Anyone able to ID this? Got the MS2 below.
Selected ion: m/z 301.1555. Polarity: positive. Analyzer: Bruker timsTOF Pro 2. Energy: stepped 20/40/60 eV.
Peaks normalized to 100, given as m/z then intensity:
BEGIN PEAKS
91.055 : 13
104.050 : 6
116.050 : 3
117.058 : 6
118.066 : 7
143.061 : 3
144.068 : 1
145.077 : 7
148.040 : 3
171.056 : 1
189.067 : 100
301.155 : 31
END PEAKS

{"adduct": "[M+H]+", "formula": "C17H20N2O3", "name": "4-methoxycyclohexyl 4-(1H-imidazol-1-yl)benzoate", "smiles": "COC1CCC(OC(=O)c2ccc(-n3ccnc3)cc2)CC1"}
